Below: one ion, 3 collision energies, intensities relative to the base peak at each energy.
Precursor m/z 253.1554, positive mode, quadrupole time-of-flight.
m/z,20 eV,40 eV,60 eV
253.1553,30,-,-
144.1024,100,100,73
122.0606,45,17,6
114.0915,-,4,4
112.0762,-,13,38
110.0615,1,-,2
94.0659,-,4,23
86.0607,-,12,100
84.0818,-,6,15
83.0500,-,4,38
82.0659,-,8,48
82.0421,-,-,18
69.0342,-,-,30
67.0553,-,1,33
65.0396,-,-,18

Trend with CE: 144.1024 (C7H14NO2+) dominant early, 86.0607 (C4H8NO+) dominant late.
Precursor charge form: [M+H]+
Assign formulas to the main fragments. 144.1024 C7H14NO2+; 122.0606 C7H8NO+; 112.0762 C6H10NO+; 94.0659 C6H8N+; 86.0607 C4H8NO+; 84.0818 C5H10N+; 83.0500 C5H7O+; 82.0659 C5H8N+
Top-ranked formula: C13H20N2O3
Proposed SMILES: C1(OC)CC(CO)N(Cc2ncc(C3CC3)o2)C1
